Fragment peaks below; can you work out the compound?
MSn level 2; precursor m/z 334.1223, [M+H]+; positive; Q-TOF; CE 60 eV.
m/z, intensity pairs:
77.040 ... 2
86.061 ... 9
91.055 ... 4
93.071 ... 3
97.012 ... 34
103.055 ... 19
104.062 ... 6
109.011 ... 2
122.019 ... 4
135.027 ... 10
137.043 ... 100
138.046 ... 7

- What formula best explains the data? C16H19N3O3S
- Can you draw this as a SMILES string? Cc1noc(C2CC(O)CN2C(=O)C2CCCc3sccc32)n1
